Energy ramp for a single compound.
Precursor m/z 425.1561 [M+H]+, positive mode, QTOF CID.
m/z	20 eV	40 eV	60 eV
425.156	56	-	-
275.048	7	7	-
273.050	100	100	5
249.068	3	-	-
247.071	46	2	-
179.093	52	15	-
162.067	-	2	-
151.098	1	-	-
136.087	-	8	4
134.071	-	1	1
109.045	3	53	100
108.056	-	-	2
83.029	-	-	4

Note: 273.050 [C14H10FN2OS+] is the top peak at low CE, replaced by 109.045 [C7H6F+] once the energy is high.
FORMULA: C21H21FN6OS
SMILES: Cc1nn(Cc2ccc(F)cc2)c2sc(C(=O)N3CCCCC3c3nc[nH]n3)cc12
